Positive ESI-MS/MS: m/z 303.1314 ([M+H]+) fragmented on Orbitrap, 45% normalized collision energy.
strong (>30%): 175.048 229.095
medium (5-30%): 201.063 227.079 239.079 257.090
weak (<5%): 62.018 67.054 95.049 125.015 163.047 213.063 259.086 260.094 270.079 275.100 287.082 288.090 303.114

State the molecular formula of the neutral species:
C14H17F3N2O2
Give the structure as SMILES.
CCOC(=O)C1CCN(c2ccc(C(F)(F)F)cn2)CC1
